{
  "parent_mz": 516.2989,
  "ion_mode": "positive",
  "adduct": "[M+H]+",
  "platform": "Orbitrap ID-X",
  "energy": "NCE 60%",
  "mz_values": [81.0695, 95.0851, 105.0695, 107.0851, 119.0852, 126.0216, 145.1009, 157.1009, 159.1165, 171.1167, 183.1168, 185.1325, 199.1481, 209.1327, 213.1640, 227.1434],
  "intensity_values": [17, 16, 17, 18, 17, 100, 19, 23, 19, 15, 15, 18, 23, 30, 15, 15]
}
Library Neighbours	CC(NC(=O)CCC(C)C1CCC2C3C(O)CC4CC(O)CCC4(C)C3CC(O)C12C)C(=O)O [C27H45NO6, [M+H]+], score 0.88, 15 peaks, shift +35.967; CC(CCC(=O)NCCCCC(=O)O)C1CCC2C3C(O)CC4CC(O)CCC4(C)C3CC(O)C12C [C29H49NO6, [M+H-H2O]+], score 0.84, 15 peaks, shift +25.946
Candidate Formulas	C26H45NO7S (-0.1 ppm), C20H35F6N9 (-0.7 ppm), C24H45ClF3N3OS (-1.5 ppm), C22H38F5N5O3 (+4.2 ppm), C23H47Cl2N3O5 (+4.6 ppm); 73 CHNOPSFCl formulas within 5 ppm
Formula	C26H45NO7S
Precursor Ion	C26H46NO7S+
Fragments	199.1481 C15H19+; 157.1009 C12H13+; 126.0216 C2H8NO3S+
Class	Lipids and lipid-like molecules / Steroids and steroid derivatives
Np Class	Terpenoids > Steroids > Cholane steroids
Name	Taurocholic acid
Smiles	CC(CCC(=O)NCCS(=O)(=O)O)C1CCC2C3C(O)CC4CC(O)CCC4(C)C3CC(O)C12C
Main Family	Hominidae
